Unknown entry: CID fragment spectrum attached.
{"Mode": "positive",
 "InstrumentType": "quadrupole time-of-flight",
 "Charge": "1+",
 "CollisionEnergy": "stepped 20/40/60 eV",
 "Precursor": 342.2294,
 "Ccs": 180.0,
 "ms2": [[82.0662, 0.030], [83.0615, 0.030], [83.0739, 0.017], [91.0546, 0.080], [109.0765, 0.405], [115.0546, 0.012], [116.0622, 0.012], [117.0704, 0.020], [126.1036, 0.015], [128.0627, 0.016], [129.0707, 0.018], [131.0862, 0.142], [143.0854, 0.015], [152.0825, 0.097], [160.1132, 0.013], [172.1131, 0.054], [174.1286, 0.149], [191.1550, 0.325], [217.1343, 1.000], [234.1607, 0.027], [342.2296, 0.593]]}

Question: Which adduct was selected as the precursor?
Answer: [M+H]+
Question: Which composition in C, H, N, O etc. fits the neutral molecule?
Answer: C19H27N5O
Question: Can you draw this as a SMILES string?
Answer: CC(NC(=O)NCC1CN(C)CC1c1ccccc1)c1ccnn1C
Question: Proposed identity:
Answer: rac-1-[1-(1-methyl-1H-pyrazol-5-yl)ethyl]-3-{[(3R,4R)-1-methyl-4-phenylpyrrolidin-3-yl]methyl}urea
